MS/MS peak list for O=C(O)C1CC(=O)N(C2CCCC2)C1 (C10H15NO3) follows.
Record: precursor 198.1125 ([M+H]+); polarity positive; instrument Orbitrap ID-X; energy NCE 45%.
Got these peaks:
142.050 100 C6H8NO3+
84.044 52 C4H6NO+
183.089 37 C9H13NO3+
198.112 35 C10H16NO3+
130.050 26 C5H8NO3+
86.003 20
69.070 19 C5H9+
57.070 19 C4H9+
168.065 18 C8H10NO3+
68.049 18 C4H6N+
97.052 18 C5H7NO+
96.044 17 C5H6NO+
138.091 15 C8H12NO+
182.081 11 C9H12NO3+
44.049 10 C2H6N+
41.038 8 C3H5+
